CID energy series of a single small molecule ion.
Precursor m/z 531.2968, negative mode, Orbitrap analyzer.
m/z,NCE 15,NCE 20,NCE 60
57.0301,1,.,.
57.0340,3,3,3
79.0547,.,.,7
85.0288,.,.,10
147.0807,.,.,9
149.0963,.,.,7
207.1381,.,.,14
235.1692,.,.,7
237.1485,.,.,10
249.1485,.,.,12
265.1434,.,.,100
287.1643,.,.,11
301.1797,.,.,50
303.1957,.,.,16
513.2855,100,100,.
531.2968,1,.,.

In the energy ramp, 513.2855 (C30H41O7-) starts as the base peak and 265.1434 (C15H21O4-) ends as it.
Adduct	[M-H]-
Fragments	513.2855 C30H41O7-, 303.1957 C19H27O3-, 301.1797 C19H25O3-, 287.1643 C18H23O3-, 265.1434 C15H21O4-, 249.1485 C15H21O3-, 237.1485 C14H21O3-, 207.1381 C13H19O2-
Formula	C30H44O8
Np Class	Terpenoids > Triterpenoids
Smiles	C1(C)(C)C(O)CCC2(C)C3=C(C(O)CC21)C1(C)C(=O)CC(C(C)CC(=O)CC(C)C(=O)O)C1(C)C(O)C3=O
Name	Ganoderic Acid G
